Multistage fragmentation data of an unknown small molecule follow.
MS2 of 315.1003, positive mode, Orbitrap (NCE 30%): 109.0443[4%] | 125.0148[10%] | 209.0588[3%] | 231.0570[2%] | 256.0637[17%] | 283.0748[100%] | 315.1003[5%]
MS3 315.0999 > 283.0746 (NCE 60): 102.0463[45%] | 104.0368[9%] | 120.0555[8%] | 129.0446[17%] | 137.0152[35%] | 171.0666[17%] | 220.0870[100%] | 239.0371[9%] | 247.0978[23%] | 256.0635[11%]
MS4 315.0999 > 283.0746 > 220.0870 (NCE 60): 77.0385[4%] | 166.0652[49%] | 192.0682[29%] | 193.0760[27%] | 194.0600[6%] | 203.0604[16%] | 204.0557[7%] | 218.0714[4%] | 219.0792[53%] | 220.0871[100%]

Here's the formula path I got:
C16H16ClN4O+ -(CH4O)-> C15H12ClN4+
Adduct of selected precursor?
[M+H]+
Determine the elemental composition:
C16H15ClN4O
Resolved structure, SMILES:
COC(CNc1ncnc2ncccc12)c1ccccc1Cl
